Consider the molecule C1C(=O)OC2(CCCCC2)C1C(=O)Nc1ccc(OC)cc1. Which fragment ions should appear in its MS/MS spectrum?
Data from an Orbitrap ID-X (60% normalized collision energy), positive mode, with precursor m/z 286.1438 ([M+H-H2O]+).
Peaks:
above 30% of base peak	67.0537,79.0537,91.0536,107.0485,107.0855,122.0595,135.0801
